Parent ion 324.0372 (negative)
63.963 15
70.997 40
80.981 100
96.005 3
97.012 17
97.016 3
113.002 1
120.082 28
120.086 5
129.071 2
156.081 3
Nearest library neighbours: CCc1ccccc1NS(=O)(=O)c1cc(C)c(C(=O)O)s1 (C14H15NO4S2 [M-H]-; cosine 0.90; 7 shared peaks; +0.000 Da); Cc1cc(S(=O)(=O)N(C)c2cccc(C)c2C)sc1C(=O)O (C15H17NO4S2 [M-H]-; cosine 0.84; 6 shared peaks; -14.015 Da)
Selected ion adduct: [M-H]-
Which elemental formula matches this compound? C14H15NO4S2
Product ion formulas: 120.082 C8H10N-; 97.012 C5H5S-; 80.981 C4HS-; 63.963 O2S-
Seeing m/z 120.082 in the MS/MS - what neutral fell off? C6H4O4S2
Which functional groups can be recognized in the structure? carboxylic acid, aniline nitrogen, sulfonamide, benzene ring, thiophene
Enter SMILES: Cc1ccc(NS(=O)(=O)c2cc(C)c(C(=O)O)s2)c(C)c1
Which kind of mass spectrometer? Bruker timsTOF Pro 2
Energy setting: 60 eV
Collision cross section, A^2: 171.9
